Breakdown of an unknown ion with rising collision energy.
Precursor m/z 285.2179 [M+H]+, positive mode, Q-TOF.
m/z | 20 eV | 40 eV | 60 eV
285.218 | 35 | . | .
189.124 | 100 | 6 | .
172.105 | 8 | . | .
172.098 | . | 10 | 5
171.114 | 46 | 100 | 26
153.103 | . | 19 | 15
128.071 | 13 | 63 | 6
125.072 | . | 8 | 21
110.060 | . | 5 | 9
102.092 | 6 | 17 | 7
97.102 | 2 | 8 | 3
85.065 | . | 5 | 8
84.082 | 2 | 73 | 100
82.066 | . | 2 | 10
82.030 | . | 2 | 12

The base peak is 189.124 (C8H17N2O3+) when the collision energy is low and 84.082 (C5H10N+) when it is high.
Assigned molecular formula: C15H28N2O3. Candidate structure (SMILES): CC1CCCCC1OCCNC(=O)N1CCCC(O)C1.
